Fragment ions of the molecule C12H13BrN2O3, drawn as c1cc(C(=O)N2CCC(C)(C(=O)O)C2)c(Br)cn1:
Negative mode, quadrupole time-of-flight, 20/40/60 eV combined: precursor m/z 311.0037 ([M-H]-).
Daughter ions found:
       m/z  Abundance assignment
   78.9181       1.00        Br-
  155.9457       0.23   C5H3BrN-
  267.0141       0.24 C11H12BrN2O-
  311.0033       0.70 C12H12BrN2O3-
Collision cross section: 234.1
